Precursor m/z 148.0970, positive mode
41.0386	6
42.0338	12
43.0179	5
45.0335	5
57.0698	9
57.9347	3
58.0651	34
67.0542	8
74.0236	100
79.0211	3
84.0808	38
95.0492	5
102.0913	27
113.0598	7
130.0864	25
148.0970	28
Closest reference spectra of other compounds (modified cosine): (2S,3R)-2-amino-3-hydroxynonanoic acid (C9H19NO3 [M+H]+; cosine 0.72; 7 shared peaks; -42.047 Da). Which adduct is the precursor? [M+H]+. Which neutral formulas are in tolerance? C6H13NO3 (+1.2 ppm). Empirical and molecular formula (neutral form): C6H13NO3. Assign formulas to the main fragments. 130.0864 C6H12NO2+, 102.0913 C5H12NO+, 84.0808 C5H10N+, 74.0236 C2H4NO2+, 58.0651 C3H8N+. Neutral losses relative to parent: H2O (water) to 130.0864; CH2O2 (formic acid (or H2O + CO)) to 102.0913. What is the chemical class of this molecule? Carboxylic acids and derivatives / Amino acids, peptides, and analogues. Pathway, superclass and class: Amino acids and Peptides; Small peptides. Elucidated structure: CC(O)C(C)C(N)C(=O)O. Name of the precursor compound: Hydroxyisoleucine. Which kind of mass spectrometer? Orbitrap ID-X, MSn scans merged into one pseudo-MS2. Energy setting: NCE 15/20/40/60 merged.
